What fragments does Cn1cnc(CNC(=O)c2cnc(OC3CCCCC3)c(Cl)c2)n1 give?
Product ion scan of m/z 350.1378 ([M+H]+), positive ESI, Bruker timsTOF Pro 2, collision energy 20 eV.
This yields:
96.0563,"5" 113.0828,"12" 155.9853,"40" 238.0640,"9" 250.0495,"6" 268.0604,"100" 332.1275,"2" 350.1386,"19"
Ion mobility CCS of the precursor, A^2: 194.5
